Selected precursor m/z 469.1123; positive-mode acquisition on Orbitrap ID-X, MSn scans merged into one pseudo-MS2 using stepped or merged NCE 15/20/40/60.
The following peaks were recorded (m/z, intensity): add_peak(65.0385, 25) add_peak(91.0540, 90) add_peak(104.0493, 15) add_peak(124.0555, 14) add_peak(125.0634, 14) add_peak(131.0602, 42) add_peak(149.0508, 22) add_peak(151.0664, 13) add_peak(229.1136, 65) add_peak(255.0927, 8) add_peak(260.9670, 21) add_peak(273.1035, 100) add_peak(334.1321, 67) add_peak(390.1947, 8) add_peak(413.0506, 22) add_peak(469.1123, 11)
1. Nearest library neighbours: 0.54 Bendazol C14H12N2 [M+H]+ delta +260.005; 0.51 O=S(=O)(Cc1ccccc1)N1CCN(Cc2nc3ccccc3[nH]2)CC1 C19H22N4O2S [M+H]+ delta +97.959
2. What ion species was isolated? [M+H]+
3. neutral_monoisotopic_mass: 468.1060
4. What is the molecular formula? C21H26BrFN2O4
5. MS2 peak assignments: 413.0506 C17H19BrFN2O4+, 390.1947 C21H27FN2O4+, 334.1321 C17H19FN2O4+, 260.9670 C8H7BrFN2O2+, 91.0540 C7H7+
6. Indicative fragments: 91.0540 = benzyl/tropylium
7. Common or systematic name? (R)-tert-butyl (4-((3-(benzyloxy)-2-hydroxypropyl)aMino)-5-broMo-2-fluorophenyl)carbaMate
8. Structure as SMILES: O(Cc1ccccc1)CC(O)CNc1cc(F)c(NC(=O)OC(C)(C)C)cc1Br
